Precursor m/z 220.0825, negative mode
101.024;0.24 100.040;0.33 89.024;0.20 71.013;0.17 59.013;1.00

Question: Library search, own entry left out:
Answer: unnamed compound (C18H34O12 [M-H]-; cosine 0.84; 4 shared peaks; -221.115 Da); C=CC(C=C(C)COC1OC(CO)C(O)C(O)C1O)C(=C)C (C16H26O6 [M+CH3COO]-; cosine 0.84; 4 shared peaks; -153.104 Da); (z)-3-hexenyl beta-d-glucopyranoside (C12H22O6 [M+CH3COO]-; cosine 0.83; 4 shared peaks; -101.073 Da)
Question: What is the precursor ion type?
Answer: [M-H]-
Question: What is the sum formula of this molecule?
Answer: C8H15NO6
Question: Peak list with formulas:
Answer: 101.024 C4H5O3-, 89.024 C3H5O3-, 59.013 C2H3O2-
Question: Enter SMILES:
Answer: CC(=O)NC(C=O)C(O)C(O)C(O)CO
Question: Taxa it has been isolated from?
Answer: Phaseolus vulgaris, Homo sapiens
Question: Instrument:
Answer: Orbitrap ID-X
Question: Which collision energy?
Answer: NCE 20
